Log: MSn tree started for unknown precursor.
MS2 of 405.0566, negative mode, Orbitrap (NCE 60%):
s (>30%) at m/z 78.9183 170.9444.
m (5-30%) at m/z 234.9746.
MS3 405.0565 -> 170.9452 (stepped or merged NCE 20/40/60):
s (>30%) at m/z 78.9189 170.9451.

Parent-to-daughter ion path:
C17H18BrN4O3- -(C11H14N4O2)-> C6H4BrO-
Q: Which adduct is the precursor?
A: [M-H]-
Q: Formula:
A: C17H19BrN4O3
Q: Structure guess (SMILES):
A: CC(Oc1ccc(Br)cc1)C(=O)Nc1cnn(CC(=O)NC2CC2)c1
